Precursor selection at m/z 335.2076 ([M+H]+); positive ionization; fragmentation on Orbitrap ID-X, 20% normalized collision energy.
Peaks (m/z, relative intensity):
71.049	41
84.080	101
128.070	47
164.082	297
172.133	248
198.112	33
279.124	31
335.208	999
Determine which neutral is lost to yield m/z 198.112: C7H11N3
Anyone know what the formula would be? C17H26N4O3
Please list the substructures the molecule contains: urea; piperidine; pyrazole
Annotated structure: O=C(Nc1cc2n(n1)CCCC2)N1CCC(OC2CCOC2)CC1
